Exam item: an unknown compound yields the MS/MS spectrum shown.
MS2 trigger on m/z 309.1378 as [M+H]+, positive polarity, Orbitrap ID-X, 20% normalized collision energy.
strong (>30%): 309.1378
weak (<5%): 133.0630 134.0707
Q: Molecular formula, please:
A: C14H20N4O2S
Q: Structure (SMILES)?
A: CCCS(=O)(=O)N1CCN(c2nc3ccccc3[nH]2)CC1
